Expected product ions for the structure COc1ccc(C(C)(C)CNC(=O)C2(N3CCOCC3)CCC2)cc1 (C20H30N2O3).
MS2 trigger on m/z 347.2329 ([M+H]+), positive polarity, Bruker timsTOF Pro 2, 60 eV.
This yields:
Peak m/z | Height
---: | ---:
84.081 | 5
112.076 | 100
121.065 | 5
140.107 | 74
